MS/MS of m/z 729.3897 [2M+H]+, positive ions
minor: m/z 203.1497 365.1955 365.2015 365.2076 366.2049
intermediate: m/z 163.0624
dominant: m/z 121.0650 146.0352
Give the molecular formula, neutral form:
C21H24N4O2
Proposed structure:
COc1ccc(C2(CNC(=O)c3cnn4cccnc34)CCCCC2)cc1
Instrument:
Bruker timsTOF Pro 2
Collision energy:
60 eV
CCS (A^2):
273.6
